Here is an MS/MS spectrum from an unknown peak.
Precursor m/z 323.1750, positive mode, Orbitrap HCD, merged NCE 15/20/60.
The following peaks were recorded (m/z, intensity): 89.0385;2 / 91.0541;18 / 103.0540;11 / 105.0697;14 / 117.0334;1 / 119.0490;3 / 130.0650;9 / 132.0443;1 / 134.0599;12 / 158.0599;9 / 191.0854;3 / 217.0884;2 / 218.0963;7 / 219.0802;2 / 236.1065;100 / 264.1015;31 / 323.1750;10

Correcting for [M+H]+, the parent compound comes out at 323.1750 - 1.0073 = 322.1677 Da.
Considering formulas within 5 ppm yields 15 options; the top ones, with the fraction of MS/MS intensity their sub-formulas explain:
C10H20F2N8O2 0.0 ppm, 74%
C20H22N2O2 -1.3 ppm, 100%
C11H24FN6O2P -1.6 ppm, 78%
C13H19FN8O +3.5 ppm, 86%
On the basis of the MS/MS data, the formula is C20H22N2O2 (-1.3 ppm; 11 rings and double bonds).
Fragments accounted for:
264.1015 C17H14NO2+, loss of C3H9N
236.1065 C16H14NO+, loss of C4H9NO
134.0599 C8H8NO+, loss of C12H15NO
130.0650 C9H8N+, loss of C11H15NO2
105.0697 C8H9+, loss of C12H14N2O2
103.0540 C8H7+, loss of C12H16N2O2
91.0541 C7H7+, loss of C13H16N2O2; benzyl/tropylium
Assign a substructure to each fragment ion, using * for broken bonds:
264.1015 *C(=O)C(Cc1ccccc1)N1Cc2ccccc2C1=O
236.1065 *C(Cc1ccccc1)N1Cc2ccccc2C1=O
134.0599 *N1Cc2ccccc2C1=O
105.0697 *C(*)Cc1ccccc1
ID: CC(C)NC(=O)C(Cc1ccccc1)N1Cc2ccccc2C1=O  FORMULA: C20H22N2O2
Compound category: Amino acids, peptides, and analogues
